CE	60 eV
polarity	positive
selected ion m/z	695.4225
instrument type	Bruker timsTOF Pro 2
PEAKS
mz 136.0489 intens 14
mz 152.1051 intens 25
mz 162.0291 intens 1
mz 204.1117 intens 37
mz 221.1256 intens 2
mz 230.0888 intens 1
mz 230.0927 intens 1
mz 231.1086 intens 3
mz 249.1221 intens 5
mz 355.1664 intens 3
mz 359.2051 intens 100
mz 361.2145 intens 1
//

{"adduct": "[2M+Na]+", "formula": "C17H28N4O3", "fragments": "359.2051 C17H28N4NaO3+, 204.1117 C9H15N3NaO+, 152.1051 C7H15NNaO+, 136.0489 C4H7N3NaO+", "name": "3-[1-(3-cyclopentyl-1,2,4-oxadiazol-5-yl)ethyl]-1-[2-(hydroxymethyl)cyclohexyl]urea", "smiles": "n1c(C2CCCC2)noc1C(C)NC(=O)NC1CCCCC1CO"}
